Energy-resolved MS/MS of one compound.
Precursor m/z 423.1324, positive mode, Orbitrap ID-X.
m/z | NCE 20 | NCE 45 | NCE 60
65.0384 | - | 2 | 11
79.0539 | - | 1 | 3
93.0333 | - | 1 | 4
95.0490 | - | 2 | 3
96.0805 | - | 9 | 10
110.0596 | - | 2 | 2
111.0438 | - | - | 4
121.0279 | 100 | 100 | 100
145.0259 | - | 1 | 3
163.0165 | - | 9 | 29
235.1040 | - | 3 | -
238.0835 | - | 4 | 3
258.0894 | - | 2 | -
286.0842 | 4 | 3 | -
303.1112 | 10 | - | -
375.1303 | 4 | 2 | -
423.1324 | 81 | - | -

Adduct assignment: [M+H]+. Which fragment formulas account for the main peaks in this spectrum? 163.0165 C7H3F4+, 121.0279 C7H5O2+, 65.0384 C5H5+. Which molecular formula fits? C21H18F4N2O3. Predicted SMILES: FC(F)(C(=O)N1CCC2(CC1)CNC(=O)c1ccccc1O2)c1cc(F)cc(F)c1.
